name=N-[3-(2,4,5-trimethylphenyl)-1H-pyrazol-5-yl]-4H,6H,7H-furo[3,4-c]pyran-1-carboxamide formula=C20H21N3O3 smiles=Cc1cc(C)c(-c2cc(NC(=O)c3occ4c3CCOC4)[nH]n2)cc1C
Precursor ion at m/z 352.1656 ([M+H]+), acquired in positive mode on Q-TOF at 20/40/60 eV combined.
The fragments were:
high [>30%] at m/z 228.114 [C13H14N3O+]; 334.155 [C20H20N3O2+]; 352.166 [C20H22N3O3+].
mid [5-30%] at m/z 91.055 [C7H7+]; 95.049 [C6H7O+]; 119.086 [C9H11+]; 121.029 [C7H5O2+]; 158.097.
CCS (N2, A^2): 194.9
